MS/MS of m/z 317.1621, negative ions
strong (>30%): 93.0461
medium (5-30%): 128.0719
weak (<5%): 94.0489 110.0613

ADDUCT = [M-H]-
NEUTRAL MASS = 318.1692
FORMULA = C16H22N4O3
PRECURSOR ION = C16H21N4O3-
GROUPS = amide; urea; pyridine; piperidine; morpholine
SMILES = O=C(Nc1ccncc1)N1CCCC(C(=O)N2CCOCC2)C1
NAME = 3-(morpholine-4-carbonyl)-N-(pyridin-4-yl)piperidine-1-carboxamide
INSTRUMENT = Bruker timsTOF Pro 2
COLLISION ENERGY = 40 eV
CCS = 175.6
